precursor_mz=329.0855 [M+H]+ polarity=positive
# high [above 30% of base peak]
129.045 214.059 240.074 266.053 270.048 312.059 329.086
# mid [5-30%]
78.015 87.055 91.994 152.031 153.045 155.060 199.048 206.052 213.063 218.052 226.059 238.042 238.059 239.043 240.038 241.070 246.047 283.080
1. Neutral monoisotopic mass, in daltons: 328.0783
2. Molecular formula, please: C13H11F3N4O3
3. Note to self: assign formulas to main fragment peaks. 312.059 C13H9F3N3O3+, 270.048 C11H7F3N3O2+, 266.053 C12H7F3N3O+, 240.074 C11H9F3N3+, 129.045 C8H5N2+
4. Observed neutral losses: H3N (ammonia) to 312.059
5. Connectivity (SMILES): NC(=O)CC(Nc1nc(C(F)(F)F)nc2ccccc12)C(=O)O
6. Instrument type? Orbitrap ID-X, MSn scans merged into one pseudo-MS2
7. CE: merged NCE 20/30/40/60
